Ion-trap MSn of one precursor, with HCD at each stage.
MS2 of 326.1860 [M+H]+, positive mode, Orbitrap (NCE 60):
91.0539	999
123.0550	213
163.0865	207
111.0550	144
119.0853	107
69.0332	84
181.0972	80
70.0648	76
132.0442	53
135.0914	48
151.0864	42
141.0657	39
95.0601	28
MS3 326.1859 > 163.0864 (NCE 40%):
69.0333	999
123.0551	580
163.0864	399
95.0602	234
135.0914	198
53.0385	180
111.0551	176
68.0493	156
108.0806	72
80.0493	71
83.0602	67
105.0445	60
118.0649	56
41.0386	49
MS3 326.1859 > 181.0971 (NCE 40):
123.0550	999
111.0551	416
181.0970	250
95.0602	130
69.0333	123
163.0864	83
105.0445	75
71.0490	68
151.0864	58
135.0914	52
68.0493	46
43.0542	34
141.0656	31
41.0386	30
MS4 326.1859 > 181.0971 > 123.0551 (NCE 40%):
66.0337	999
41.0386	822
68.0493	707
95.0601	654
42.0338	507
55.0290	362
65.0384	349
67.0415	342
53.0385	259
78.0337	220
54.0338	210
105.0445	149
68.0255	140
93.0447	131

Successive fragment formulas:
C19H24N3O2+ -(C10H13NO)-> C9H11N2O+
1. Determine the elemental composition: C19H23N3O2
2. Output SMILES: CCC(C(=O)N1CC(Cn2nc(C)ccc2=O)C1)c1ccccc1
